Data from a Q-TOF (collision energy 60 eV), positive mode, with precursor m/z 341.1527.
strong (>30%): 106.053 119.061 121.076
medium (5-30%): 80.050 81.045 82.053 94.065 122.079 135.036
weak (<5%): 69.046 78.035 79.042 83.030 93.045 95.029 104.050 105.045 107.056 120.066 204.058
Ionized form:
[M+H]+
What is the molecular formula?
C17H17FN6O
Please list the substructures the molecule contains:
amide; benzene ring; imidazole; aryl fluoride
Exam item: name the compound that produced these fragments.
1-(4-fluorophenyl)-5-methyl-N-{5-methyl-5H,6H,7H-pyrrolo[1,2-a]imidazol-7-yl}-1H-1,2,4-triazole-3-carboxamide
Q: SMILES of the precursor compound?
n1ccn2c1C(NC(=O)c1nc(C)n(-c3ccc(F)cc3)n1)CC2C
